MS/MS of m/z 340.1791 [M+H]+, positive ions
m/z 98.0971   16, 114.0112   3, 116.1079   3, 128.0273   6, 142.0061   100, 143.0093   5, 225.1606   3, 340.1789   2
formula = C17H26ClN3O2
fragments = 142.0061 C6H5ClNO+, 98.0971 C6H12N+
smiles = Cn1cc(Cl)cc1C(=O)N1CCC(OCCN2CCCC2)CC1
instrument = Bruker timsTOF Pro 2
collision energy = 40 eV
ccs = 175.7
